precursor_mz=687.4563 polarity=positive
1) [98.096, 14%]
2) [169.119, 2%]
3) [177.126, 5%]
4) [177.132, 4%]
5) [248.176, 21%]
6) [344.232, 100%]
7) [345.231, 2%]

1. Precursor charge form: [2M+H]+
2. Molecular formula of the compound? C20H29N3O2
3. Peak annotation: 344.232 C20H30N3O2+, 248.176 C14H22N3O+, 177.126 C12H17O+, 98.096 C6H12N+
4. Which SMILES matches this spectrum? CCc1ccc(C2CC(C)CCN2C(=O)CCc2cn(C)nc2C)o1
5. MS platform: Bruker timsTOF Pro 2
6. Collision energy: 40 eV
7. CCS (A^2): 273.8
